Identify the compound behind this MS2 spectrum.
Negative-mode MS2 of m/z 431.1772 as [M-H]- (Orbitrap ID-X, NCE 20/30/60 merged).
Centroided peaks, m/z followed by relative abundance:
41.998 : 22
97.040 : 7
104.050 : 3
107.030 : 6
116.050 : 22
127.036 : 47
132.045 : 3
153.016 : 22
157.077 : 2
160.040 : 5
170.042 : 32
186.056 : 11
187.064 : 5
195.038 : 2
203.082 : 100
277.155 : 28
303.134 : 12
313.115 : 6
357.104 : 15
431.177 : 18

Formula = C23H26F2N2O4
Smiles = CC(NC(=O)Cc1cc(F)cc(F)c1)C(=O)NC(C(=O)OC(C)(C)C)c1ccccc1
Name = dapt
